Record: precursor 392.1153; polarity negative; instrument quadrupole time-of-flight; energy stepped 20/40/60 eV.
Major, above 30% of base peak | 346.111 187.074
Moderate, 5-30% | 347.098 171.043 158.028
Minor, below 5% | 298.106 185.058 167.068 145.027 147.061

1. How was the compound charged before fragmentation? [M+HCOO]-
2. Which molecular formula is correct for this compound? C16H20F3NO2S
3. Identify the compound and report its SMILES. CCC(C(=O)NCC1(O)CCSC1)c1cccc(C(F)(F)F)c1
